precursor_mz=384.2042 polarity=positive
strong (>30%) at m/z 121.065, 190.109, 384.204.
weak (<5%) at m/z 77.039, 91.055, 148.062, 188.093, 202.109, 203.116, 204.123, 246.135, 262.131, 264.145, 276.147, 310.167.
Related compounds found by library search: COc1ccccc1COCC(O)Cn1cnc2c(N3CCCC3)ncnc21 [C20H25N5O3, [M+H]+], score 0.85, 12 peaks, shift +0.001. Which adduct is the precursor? [M+H]+. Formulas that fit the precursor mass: C15H28F3N5OS (+0.7 ppm), C20H25N5O3 (+3.1 ppm), C12H29N7O5S (+4.8 ppm), C17H35ClNO4P (-6.0 ppm), C14H27F6N3O2 (-10.0 ppm); 52 CHNOPSFCl formulas within 10 ppm. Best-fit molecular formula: C20H25N5O3. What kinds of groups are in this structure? alcohol, methoxy, benzene ring, pyrrolidine, imidazole, pyrimidine. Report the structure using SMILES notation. COc1ccc(COCC(O)Cn2cnc3c(N4CCCC4)ncnc32)cc1. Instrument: Bruker timsTOF Pro 2. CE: 40 eV. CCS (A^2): 178.6.
